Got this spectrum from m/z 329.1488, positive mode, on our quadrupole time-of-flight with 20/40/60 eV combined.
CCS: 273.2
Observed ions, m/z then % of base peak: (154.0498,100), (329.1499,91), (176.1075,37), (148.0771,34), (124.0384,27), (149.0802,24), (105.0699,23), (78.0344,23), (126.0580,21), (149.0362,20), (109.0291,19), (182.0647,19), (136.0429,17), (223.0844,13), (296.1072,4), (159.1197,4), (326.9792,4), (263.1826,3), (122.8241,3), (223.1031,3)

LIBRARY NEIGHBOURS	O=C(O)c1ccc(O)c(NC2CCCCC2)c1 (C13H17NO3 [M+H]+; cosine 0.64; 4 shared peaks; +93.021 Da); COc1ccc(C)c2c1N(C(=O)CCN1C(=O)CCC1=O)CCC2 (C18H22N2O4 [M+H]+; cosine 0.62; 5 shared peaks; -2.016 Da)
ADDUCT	[M+H]+
FORMULA	C18H20N2O4
SMILES	CCOc1ccc2c(c1)CCN(C(=O)c1c[nH]c(=O)cc1OC)C2
NAME	5-(6-ethoxy-1,2,3,4-tetrahydroisoquinoline-2-carbonyl)-4-methoxy-1,2-dihydropyridin-2-one
